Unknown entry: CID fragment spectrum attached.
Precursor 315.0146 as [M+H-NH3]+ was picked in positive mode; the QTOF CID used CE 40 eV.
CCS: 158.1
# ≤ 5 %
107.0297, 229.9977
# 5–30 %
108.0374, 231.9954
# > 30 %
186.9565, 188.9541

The [M+H-NH3]+ assignment implies a neutral mass of 315.0146 + 16.0193 = 331.0339 Da.
The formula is C12H15BrFN3O2 (+2.1 ppm, RDBE 6).
Key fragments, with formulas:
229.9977 C9H10BrFN+, loss of C3H3NO2
186.9565 C7H5BrF+, loss of C5H8N2O2
108.0374 C7H5F+, loss of C5H8BrN2O2
107.0297 C7H4F+, loss of C5H9BrN2O2
Fragments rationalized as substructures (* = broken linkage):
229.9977 *CN(C)Cc1cc(Br)ccc1F
186.9565 *Cc1cc(Br)ccc1F
108.0374 *Cc1cc(*)ccc1F
107.0297 *Cc1cc(*)ccc1F
The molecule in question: (3-{[(5-bromo-2-fluorophenyl)methyl](methyl)amino}propanoyl)urea (C12H15BrFN3O2), SMILES c1c(Br)ccc(F)c1CN(C)CCC(=O)NC(N)=O.
